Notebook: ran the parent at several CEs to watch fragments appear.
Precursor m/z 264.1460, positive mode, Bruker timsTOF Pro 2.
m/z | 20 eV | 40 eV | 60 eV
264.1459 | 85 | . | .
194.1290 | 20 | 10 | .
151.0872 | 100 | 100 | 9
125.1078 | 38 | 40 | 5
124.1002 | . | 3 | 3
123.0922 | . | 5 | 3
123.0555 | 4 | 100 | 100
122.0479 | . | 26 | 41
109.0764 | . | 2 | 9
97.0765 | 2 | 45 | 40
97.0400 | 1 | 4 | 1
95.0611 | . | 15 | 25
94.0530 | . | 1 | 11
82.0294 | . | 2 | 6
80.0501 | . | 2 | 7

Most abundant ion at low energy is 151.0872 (C8H11N2O+); at high energy it is 123.0555 (C6H7N2O+).
adduct: [M+H]+
formula: C12H17N5O2
name: 1-ethyl-3,5-dimethyl-N-[1-(1,2,4-oxadiazol-3-yl)ethyl]-1H-pyrazole-4-carboxamide
smiles: CCn1nc(C)c(C(=O)NC(C)c2ncon2)c1C
